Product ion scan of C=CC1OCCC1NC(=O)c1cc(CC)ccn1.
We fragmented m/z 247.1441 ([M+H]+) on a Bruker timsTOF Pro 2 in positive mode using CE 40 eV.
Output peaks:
77.039	17	C6H5+
79.055	18	C6H7+
106.066	100	C7H8N+
124.076	4	C7H10NO+
133.076	3	C8H9N2+
